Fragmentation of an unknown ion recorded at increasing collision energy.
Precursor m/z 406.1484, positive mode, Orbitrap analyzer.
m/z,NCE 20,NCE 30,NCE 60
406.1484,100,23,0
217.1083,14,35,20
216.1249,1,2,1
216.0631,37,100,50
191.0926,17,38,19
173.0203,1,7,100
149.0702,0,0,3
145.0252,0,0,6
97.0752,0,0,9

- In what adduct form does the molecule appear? [M+H]+
- What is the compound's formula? C19H18F3N5O2
- Canonical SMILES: Cc1cc(C)n(-c2ccc(=O)n(CCNC(=O)c3cccc(C(F)(F)F)c3)n2)n1
